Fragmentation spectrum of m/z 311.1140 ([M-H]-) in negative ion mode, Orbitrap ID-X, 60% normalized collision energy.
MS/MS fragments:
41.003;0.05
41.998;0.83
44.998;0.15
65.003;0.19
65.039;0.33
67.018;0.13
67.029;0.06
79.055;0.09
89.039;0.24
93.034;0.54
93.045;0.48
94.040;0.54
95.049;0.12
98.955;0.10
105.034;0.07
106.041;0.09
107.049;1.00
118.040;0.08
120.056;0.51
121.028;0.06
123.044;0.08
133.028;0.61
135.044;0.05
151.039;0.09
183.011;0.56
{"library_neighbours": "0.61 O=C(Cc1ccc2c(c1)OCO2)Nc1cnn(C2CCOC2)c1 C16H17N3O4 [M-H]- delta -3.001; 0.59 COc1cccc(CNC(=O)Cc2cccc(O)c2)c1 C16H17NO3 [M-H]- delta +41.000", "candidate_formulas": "C11H17ClN8O (-0.3 ppm), C16H19ClF2N2 (+2.5 ppm), C16H16N4O3 (-3.1 ppm); 21 CHNOPSFCl formulas within 5 ppm", "formula": "C16H16N4O3", "precursor_ion": "C16H15N4O3-", "fragments": "107.049 C7H7O-, 94.040 C4H4N3-, 41.998 CNO-", "groups": "amide; benzene ring; pyrimidine", "smiles": "O=C(Cc1ccc2c(c1)OCO2)N1CC(Nc2ccncn2)C1"}
